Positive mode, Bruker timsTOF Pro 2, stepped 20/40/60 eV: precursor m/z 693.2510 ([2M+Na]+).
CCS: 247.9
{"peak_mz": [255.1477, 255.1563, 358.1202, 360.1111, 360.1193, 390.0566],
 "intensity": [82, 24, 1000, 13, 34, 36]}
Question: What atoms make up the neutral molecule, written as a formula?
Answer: C16H21N3O3S
